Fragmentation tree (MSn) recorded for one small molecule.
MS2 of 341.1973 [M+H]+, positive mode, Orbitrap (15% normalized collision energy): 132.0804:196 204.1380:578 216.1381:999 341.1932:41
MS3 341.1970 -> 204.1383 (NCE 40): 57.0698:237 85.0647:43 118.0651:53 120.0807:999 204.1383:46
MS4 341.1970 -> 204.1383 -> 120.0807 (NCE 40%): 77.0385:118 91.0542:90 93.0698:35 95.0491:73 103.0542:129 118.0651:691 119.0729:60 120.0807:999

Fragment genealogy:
C19H25N4O2+ -(C6H7N3O)-> C13H18NO+ -(C5H8O)-> C8H10N+
Empirical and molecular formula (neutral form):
C19H24N4O2
Best-matching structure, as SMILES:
CC(C)CC(=O)N1CCc2cc(CNC(=O)c3ccnn3C)ccc21
Which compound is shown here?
1-METHYL-N-{[1-(3-METHYLBUTANOYL)-2,3-DIHYDRO-1H-INDOL-5-YL]METHYL}-1H-PYRAZOLE-5-CARBOXAMIDE
